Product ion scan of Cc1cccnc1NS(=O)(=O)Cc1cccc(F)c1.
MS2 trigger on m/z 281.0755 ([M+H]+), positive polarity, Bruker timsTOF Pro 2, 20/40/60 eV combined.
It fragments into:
+++ above 30% of base peak | 109.045
++ 5-30% | 83.030	155.028	217.114
+ below 5% | 108.069	281.076
Collision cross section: 154.6
